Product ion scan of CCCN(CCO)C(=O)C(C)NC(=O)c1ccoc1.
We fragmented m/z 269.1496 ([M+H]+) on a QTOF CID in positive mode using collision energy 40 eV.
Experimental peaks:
86.097 8
95.013 100
104.108 16
114.092 2
138.056 5
